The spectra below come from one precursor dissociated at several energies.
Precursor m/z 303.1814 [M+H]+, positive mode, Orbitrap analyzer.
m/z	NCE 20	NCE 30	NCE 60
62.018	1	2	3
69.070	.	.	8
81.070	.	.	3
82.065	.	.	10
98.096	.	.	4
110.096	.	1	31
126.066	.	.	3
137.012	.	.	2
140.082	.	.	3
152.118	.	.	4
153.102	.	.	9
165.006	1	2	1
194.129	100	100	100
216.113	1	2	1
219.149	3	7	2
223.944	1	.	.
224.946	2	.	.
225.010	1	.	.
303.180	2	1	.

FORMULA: C16H22N4O2
SMILES: Cc1nc(CN2CCC(COc3ccncc3C)CC2)no1
